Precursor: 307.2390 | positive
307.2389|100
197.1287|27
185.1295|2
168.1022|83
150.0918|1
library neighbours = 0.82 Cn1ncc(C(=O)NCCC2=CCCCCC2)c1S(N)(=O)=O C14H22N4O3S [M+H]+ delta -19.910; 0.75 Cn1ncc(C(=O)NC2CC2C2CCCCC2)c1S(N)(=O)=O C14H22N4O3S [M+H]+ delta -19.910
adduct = [M+H]+
candidate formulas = C11H30N8S (+1.0 ppm), C16H35O3P (-2.1 ppm), C18H30N2O2 (+3.3 ppm), C13H28F2N6 (-8.6 ppm), C23H30 (-9.9 ppm); 10 CHNOPSFCl formulas within 10 ppm
formula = C18H30N2O2
precursor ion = C18H31N2O2+
smiles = O=C(NCCC1=CCCCCC1)N1CCC2(CCOCC2)C1
instrument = Bruker timsTOF Pro 2
collision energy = 20 eV
